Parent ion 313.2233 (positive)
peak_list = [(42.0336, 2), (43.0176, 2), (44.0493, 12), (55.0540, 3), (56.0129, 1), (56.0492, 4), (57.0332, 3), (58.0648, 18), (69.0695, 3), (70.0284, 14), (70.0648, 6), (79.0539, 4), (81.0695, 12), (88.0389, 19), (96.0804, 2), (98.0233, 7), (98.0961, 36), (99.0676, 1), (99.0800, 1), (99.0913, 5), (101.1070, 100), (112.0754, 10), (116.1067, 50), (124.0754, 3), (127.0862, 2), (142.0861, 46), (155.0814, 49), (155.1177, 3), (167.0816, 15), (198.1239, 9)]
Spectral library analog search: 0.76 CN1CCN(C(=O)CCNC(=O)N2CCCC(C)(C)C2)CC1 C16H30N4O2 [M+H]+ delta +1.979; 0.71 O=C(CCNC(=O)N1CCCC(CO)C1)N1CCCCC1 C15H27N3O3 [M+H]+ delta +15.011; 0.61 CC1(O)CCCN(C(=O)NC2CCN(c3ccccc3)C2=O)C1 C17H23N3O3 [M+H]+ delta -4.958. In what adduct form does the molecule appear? [M+H]+. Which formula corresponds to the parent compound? C15H28N4O3. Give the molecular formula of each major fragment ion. 167.0816 C8H11N2O2+; 155.0814 C7H11N2O2+; 142.0861 C7H12NO2+; 116.1067 C6H14NO+; 101.1070 C5H13N2+; 98.0961 C6H12N+; 70.0284 C3H4NO+; 58.0648 C3H8N+. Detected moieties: amide; alcohol; tertiary amine; urea; piperidine; piperazine. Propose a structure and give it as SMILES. CN1CCN(C(=O)CCNC(=O)N2CCCC(CO)C2)CC1. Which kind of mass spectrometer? Orbitrap ID-X. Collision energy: NCE 60.
